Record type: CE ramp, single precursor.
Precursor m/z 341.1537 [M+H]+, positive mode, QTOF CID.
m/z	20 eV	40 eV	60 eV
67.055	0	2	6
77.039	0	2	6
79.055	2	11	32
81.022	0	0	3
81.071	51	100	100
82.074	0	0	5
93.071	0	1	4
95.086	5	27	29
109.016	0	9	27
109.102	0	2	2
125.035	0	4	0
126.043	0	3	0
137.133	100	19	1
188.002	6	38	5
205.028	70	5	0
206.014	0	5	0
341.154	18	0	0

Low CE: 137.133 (C10H17+) most intense. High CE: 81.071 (C6H9+) most intense.
Question: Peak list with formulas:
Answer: 188.002 C6H6NO4S+, 137.133 C10H17+, 109.016 C5H3NO2+, 95.086 C7H11+, 81.071 C6H9+, 79.055 C6H7+
Question: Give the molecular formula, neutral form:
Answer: C16H24N2O4S
Question: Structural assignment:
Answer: CC1(C)C2CCC1(C)C(NC(=O)c1coc(CS(C)(=O)=O)n1)C2
Question: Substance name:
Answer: 2-(methanesulfonylmethyl)-N-{1,7,7-trimethylbicyclo[2.2.1]heptan-2-yl}-1,3-oxazole-4-carboxamide
